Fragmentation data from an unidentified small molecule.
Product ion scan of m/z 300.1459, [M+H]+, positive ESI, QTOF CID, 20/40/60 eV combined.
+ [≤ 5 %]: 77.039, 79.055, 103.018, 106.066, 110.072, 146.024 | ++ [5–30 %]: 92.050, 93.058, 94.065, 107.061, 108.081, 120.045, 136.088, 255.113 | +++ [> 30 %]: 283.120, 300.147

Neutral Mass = 299.1382
Precursor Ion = C15H18N5O2+
Fragments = 283.120 C15H15N4O2+, 136.088 C7H10N3+, 120.045 C7H6NO+, 107.061 C6H7N2+, 106.066 C7H8N+, 94.065 C6H8N+, 93.058 C6H7N+, 92.050 C6H6N+
Neutral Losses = H3N (ammonia) to 283.120
Diagnostic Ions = 77.039 = phenyl
Formula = C15H17N5O2
Rdbe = 10
Groups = amide, benzene ring
Smiles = n1(C)nnc2c1CC(C(=O)Nc1ccc(C(N)=O)cc1)CC2
